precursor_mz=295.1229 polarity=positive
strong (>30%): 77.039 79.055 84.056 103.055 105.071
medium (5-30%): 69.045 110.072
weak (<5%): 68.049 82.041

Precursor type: [M+H]+. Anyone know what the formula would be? C13H18N4O2S. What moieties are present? sulfonamide; benzene ring. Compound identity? 2,5-dimethyl-N-[1-(4-methyl-4H-1,2,4-triazol-3-yl)ethyl]benzene-1-sulfonamide. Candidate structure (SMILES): Cc1ccc(C)c(S(=O)(=O)NC(C)c2nncn2C)c1. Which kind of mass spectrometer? Bruker timsTOF Pro 2. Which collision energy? 60 eV. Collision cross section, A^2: 166.7.
